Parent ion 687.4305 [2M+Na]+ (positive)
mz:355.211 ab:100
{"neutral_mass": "332.2212", "formula": "C18H28N4O2", "fragments": "355.211 C18H28N4NaO2+", "instrument": "Bruker timsTOF Pro 2", "collision_energy": "40 eV", "ccs": "260.2"}
